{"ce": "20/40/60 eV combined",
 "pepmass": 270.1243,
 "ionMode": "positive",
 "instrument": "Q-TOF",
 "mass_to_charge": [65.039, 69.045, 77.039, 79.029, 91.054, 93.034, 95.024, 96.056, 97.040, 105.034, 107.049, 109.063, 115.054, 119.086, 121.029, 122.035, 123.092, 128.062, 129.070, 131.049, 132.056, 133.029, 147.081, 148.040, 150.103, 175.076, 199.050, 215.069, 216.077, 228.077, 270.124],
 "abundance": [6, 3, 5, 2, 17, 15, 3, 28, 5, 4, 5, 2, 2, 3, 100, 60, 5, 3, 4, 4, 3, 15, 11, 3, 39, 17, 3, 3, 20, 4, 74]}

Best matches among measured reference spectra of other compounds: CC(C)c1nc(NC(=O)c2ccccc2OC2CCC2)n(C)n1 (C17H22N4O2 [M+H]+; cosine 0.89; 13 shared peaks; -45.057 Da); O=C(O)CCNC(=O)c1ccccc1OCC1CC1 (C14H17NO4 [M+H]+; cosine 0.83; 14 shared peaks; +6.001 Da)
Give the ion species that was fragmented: [M+H]+
Formula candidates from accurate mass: C15H15N3O2 (+2.2 ppm), C14H20ClNO2 (-4.6 ppm), C7H19N5O4S (+4.6 ppm), C10H21FNO4P (-8.2 ppm); 18 CHNOPSFCl formulas within 10 ppm
MolecularFormula: C15H15N3O2
Diagnostic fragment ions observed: 77.039 = phenyl
What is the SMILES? O=C(Nc1cnccn1)c1ccccc1OCC1CC1
